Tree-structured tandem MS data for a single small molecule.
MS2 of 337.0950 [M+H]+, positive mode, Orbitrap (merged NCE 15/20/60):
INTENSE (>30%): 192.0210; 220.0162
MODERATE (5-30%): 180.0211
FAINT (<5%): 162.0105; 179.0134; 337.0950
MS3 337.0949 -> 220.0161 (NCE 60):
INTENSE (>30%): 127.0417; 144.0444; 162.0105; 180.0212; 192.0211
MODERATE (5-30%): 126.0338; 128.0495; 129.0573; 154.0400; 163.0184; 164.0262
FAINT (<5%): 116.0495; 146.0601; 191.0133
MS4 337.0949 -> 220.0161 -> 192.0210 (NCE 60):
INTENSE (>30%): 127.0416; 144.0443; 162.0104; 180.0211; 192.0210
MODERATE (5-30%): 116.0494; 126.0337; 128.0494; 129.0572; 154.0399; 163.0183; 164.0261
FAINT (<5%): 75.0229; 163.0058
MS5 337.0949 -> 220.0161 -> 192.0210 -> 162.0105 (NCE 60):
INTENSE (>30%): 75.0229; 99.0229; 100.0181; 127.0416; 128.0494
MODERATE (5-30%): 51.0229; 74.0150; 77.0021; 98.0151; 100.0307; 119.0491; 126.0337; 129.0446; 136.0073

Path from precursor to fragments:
C16H18ClN2O4+ -(C5H11NO2)-> C11H7ClNO2+ -(CO)-> C10H7ClNO+ -(CH2O)-> C9H5ClN+
Question: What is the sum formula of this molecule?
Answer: C16H17ClN2O4
Question: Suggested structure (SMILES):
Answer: O=C(O)CCCCNC(=O)COc1ccc(Cl)c2cccnc12
